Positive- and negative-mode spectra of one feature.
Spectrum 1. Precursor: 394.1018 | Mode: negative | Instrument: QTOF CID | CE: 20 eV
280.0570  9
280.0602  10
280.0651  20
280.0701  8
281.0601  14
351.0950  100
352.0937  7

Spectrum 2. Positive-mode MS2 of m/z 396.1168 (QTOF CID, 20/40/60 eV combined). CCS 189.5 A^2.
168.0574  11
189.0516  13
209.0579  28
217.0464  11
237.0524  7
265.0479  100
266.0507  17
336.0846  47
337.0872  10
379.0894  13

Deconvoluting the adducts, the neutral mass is 395.1091 from 394.1018 as [M-H]-; 395.1095 from 396.1168 as [M+H]+.
Which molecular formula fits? C18H16F3N3O4
Major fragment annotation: from the [M-H]- precursor, 351.0950 C17H14F3N2O3-, 280.0602 C14H9F3NO2-
Q: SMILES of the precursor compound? c1c(Oc2cccc(C(F)(F)F)c2)cccc1C(=O)NCCC(=O)NC(N)=O
